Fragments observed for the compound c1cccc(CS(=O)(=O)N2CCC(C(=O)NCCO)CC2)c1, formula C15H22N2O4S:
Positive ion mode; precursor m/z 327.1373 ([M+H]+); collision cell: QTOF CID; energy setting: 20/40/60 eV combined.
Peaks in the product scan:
65.039;25
82.065;60
91.055;1000
112.022;205
112.076;45
168.090;23
171.114;40
201.070;215
202.123;77
219.080;80
263.176;164
327.137;28
